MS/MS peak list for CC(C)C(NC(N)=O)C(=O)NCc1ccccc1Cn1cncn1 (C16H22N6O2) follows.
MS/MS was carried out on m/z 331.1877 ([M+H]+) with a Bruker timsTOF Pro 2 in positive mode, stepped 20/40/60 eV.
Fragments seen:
               m/e relative abundance         annotation
           120.081                100            C8H10N+
           288.183                 45         C15H22N5O+
           219.150                 42         C13H19N2O+
           189.114                 35          C10H13N4+
            72.081                 31            C4H10N+
           174.128                 29           C12H16N+
           172.087                 22          C10H10N3+
            93.070                 22              C7H9+
           115.087                 19          C5H11N2O+
           245.129                 18        C14H17N2O2+
           146.060                 16            C9H8NO+
           118.065                 15             C8H8N+
            91.054                 14              C7H7+
           191.155                 12          C12H19N2+
           314.162                 11        C16H20N5O2+
           262.155                 10        C14H20N3O2+
Ion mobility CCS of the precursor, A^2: 174.0
